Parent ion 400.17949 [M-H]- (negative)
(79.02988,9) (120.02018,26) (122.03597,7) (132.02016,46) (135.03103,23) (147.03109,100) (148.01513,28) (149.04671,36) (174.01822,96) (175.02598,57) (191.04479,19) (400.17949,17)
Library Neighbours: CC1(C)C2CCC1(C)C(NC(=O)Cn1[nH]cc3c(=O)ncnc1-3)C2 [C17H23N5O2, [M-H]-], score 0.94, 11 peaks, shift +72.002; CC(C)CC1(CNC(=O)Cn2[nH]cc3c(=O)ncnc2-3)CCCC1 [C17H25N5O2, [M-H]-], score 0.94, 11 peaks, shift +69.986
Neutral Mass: 401.1852
Candidate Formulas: C13H32N5O5PS (+1.5 ppm), C16H28F4N3O2P (+3.1 ppm), C23H23N5O2 (+4.0 ppm); 40 CHNOPSFCl formulas within 5 ppm
Formula: C23H23N5O2
Precursor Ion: C23H22N5O2-
Rdbe: 15
Smiles: c1nc2c(cnn2CC(=O)NC(CCCc2ccccc2)c2ccccc2)c(=O)[nH]1
Instrument: Orbitrap ID-X
Collision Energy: NCE 45%
